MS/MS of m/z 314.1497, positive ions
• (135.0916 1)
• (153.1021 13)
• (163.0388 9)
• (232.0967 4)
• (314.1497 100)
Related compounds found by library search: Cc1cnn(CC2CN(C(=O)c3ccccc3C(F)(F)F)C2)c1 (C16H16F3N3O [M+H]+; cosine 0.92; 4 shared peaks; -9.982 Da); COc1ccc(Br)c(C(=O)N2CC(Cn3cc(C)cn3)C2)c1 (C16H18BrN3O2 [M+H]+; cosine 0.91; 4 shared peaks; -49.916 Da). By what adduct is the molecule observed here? [M+H]+. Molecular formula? C17H19N3O3. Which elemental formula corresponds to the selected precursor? C17H20N3O3+. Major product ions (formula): 232.0967 C13H14NO3+; 163.0388 C9H7O3+. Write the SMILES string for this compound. Cc1cnn(CC2CN(C(=O)c3cccc4c3OCCO4)C2)c1. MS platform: Orbitrap ID-X. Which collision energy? NCE 20.
